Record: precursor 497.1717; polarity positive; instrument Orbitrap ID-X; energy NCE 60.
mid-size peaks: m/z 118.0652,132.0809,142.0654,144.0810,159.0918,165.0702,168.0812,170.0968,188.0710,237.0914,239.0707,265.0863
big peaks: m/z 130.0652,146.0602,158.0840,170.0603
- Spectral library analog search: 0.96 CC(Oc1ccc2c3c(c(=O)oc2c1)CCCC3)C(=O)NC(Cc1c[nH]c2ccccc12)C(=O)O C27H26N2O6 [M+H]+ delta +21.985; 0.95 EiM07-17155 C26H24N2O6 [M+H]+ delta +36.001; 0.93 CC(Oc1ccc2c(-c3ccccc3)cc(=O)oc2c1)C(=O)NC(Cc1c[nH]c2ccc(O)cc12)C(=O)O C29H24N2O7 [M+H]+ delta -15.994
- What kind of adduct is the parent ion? [M+H]+
- What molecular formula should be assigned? C29H24N2O6
- Which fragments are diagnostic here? 159.0918 = tryptophan immonium; 130.0652 = indolylmethyl (quinolinium)
- Compound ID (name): EiM07-19711
- Annotation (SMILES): CC(Oc1ccc2c(-c3ccccc3)cc(=O)oc2c1)C(=O)NC(Cc1c[nH]c2ccccc12)C(=O)O
